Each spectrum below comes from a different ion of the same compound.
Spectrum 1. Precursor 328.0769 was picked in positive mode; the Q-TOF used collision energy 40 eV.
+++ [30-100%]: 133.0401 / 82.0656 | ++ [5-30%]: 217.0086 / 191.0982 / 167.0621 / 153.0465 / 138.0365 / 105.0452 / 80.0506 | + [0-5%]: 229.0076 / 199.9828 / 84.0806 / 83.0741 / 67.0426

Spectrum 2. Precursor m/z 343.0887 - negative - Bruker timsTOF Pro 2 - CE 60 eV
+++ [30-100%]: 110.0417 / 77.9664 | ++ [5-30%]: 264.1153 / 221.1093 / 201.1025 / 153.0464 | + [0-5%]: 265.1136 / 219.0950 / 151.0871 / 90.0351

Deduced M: 344.0962 from 328.0769 as [M+H-NH3]+; 344.0960 from 343.0887 as [M-H]-.
{"formula": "C13H17FN4O4S", "fragments": "from the [M+H-NH3]+ precursor, 167.0621 C8H8FN2O+, 153.0465 C7H6FN2O+, 133.0401 C7H5N2O+, 105.0452 C6H5N2+, 82.0656 C5H8N+", "smiles": "NC(=O)c1cc(NC(=O)C2CCN(S(N)(=O)=O)CC2)ccc1F", "name": "N-(3-carbamoyl-4-fluorophenyl)-1-sulfamoylpiperidine-4-carboxamide"}
